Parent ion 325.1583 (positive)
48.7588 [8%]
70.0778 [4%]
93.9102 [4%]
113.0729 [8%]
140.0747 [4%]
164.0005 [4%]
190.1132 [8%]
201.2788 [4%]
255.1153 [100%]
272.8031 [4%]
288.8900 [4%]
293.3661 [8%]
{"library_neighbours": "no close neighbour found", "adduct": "[M+H]+", "candidate_formulas": "C14H18F2N6O (0.0 ppm), C16H24N2O3S (+0.8 ppm), C24H20O (-1.2 ppm), C16H22ClFN4 (-2.1 ppm), C14H29O4PS (-4.3 ppm); 39 CHNOPSFCl formulas within 10 ppm", "formula": "C16H24N2O3S", "smiles": "N1(c2ccc(S(=O)(=O)CC)cc2)CCN(C(=O)C(C)C)CC1", "instrument": "Bruker timsTOF Pro 2", "collision_energy": "20 eV", "ccs": "185.4"}
